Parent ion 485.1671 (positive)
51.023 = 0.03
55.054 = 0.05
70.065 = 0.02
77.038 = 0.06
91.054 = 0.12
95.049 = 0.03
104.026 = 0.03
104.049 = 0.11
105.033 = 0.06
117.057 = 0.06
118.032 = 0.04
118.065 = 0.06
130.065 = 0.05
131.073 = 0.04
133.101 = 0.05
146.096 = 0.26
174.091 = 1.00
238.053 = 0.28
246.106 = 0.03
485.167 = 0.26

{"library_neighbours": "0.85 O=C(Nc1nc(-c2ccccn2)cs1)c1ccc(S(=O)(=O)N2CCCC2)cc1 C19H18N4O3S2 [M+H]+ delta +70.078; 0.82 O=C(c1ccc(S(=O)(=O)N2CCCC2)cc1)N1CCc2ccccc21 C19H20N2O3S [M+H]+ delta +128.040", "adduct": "[M+H]+", "neutral_mass": "484.1603", "formula": "C24H28N4O3S2", "rdbe": "13", "groups": "amide, sulfonamide, benzene ring, piperazine, pyrrolidine, thiazole", "smiles": "Cc1ccc(C)c2sc(N3CCN(C(=O)c4ccc(S(=O)(=O)N5CCCC5)cc4)CC3)nc12", "instrument": "Orbitrap ID-X, MSn scans merged into one pseudo-MS2", "collision_energy": "NCE 20/40/45/60 merged"}
